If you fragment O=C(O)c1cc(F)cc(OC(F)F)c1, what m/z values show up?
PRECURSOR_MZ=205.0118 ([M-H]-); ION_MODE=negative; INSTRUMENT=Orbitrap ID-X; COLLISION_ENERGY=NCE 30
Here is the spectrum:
93.0142 : 32% [C6H2F-], 111.0249 : 17% [C6H4FO-], 113.0205 : 100% [C6H3F2-], 161.0217 : 32% [C7H4F3O-], 205.0116 : 2% [C8H4F3O3-].
